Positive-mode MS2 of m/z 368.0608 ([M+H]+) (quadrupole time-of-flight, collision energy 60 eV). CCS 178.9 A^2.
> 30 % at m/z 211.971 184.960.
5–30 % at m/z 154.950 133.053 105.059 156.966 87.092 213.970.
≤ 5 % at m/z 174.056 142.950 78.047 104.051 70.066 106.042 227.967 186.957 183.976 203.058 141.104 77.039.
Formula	C15H18BrN3O3
Name	4-{3-[(3R)-3-aminopyrrolidin-1-yl]-3-oxopropyl}-7-bromo-3,4-dihydro-2H-1,4-benzoxazin-3-one
Smiles	O=C1COc2cc(Br)ccc2N1CCC(=O)N1CCC(N)C1
